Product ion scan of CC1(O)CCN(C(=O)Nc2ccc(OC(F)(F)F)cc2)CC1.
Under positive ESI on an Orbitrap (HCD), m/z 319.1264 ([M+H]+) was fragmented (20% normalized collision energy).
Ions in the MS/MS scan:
- major [over 30%]: 301.116
- moderate [5 to 30%]: 98.096 82.065 180.984 319.126
- minor [up to 5%]: 124.075 233.053 142.086 56.049
